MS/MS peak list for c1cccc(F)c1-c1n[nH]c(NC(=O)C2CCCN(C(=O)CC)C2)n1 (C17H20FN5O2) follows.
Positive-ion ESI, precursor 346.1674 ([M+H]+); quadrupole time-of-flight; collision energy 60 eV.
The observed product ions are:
mz,intensity
69.0698,8
84.0808,100
94.0656,3
95.0240,6
112.0759,67
117.0449,2
137.0516,6
140.1065,2
162.0453,2
179.0732,29
191.0432,3
191.0729,5
Collision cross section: 178.3
